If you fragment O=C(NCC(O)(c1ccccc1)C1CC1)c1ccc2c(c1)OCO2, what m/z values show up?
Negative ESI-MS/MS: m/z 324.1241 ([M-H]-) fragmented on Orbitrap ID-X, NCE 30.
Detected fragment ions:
- (324.1229,16)
- (282.0761,7)
- (246.0760,100)
- (178.0500,27)
- (164.0344,10)
- (148.0396,7)
- (147.0807,2)
- (124.0397,3)
- (121.0287,2)
- (109.0289,12)
- (91.0183,3)
